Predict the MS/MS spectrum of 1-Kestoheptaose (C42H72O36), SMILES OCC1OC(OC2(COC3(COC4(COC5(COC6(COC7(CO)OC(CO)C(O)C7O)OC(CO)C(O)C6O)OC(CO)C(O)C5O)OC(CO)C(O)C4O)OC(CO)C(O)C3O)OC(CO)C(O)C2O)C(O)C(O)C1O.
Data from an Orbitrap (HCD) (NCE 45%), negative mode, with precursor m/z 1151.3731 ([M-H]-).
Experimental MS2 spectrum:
abundant (30-100%)	59.0136,71.0137,89.0243,101.0243,113.0244,179.0559
